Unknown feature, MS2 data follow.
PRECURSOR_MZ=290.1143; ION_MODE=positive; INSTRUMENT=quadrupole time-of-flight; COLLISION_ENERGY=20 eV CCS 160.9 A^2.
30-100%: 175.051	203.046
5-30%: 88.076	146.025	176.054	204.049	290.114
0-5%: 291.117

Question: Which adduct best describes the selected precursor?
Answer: [M+H]+
Question: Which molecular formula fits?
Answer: C14H15N3O4
Question: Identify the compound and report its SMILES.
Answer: O=C(Cn1c(=O)[nH]c2ccccc2c1=O)N1CCOCC1
Question: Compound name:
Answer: 3-[2-(morpholin-4-yl)-2-oxoethyl]-1,2,3,4-tetrahydroquinazoline-2,4-dione
